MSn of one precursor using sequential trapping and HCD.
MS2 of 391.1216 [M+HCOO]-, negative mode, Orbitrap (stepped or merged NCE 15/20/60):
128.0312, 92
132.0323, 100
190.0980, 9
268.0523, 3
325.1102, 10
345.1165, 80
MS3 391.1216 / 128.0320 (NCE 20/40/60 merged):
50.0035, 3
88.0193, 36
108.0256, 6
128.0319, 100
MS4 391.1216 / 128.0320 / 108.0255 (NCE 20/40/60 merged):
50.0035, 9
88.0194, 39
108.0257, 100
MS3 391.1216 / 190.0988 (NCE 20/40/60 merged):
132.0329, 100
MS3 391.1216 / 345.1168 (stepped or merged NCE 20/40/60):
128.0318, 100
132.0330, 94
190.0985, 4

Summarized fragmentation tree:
C18H17F2N4O4-, minus C12H13N3O4 gives C6H4F2N-, minus FH gives C6H3FN-
C18H17F2N4O4-, minus C8H5F2NO3 gives C10H12N3O-
C18H17F2N4O4-, minus CH2O2 gives C17H15F2N4O2-
1. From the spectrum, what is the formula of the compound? C17H16F2N4O2
2. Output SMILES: C(c1noc2ccc(NC(=O)Nc3c(F)cccc3F)cc12)N(C)C
